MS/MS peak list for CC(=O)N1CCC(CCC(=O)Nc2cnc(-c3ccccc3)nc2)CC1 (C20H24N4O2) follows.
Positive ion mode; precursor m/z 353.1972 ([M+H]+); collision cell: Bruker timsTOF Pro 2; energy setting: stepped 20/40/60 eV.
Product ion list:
mz:
93.0705 95.0860 96.0819 104.0500 122.0970 138.0919 140.1075 143.0609 145.0766 157.0766 172.0874 191.1183 311.1873 353.1980
RA:
2 3 2 3 15 4 40 3 16 2 76 2 15 100
CCS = 187.3
